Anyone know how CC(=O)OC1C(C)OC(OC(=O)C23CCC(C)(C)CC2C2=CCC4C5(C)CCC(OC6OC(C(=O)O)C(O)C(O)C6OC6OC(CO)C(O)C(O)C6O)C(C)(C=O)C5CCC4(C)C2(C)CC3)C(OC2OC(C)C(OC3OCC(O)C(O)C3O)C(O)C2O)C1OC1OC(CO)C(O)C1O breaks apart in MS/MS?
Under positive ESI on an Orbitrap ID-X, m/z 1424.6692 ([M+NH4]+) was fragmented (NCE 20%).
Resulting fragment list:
83.049 = 12 [C5H7O+]
111.044 = 62
129.055 = 15 [C6H9O3+]
171.065 = 27 [C8H11O4+]
189.076 = 100 [C8H13O5+]
317.123 = 30
321.117 = 16
335.134 = 44
453.336 = 20
